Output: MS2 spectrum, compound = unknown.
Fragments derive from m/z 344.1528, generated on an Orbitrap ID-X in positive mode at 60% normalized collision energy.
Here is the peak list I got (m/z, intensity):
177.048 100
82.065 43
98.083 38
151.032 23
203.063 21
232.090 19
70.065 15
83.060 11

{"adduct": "[M+H]+", "formula": "C17H21N5OS", "smiles": "CC(C)c1noc(CN2CCN(c3nsc4ccccc34)CC2)n1", "name": "3-(4-{[3-(propan-2-yl)-1,2,4-oxadiazol-5-yl]methyl}piperazin-1-yl)-1,2-benzothiazole"}
